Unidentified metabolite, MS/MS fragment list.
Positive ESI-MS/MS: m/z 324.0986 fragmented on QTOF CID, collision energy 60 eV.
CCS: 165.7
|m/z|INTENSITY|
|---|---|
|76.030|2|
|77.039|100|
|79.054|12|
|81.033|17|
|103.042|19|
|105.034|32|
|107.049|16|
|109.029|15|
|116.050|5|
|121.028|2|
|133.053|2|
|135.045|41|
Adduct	[M+H]+
Formula	C17H13N3O4
Groups	amide; benzene ring
Smiles	O=C(Nc1nonc1-c1ccccc1)C1COc2ccccc2O1
